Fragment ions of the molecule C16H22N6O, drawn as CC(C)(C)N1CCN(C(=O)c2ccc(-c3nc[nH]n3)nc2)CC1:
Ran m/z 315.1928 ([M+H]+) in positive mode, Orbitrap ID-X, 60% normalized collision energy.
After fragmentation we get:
57.0700 : 280 = C4H9+, 85.0762 : 25 = C4H9N2+, 117.0452 : 61 = C7H5N2+, 118.0404 : 127, 145.0515 : 596 = C7H5N4+, 163.0622 : 565, 173.0467 : 999 = C8H5N4O+, 175.0624 : 80 = C8H7N4O+
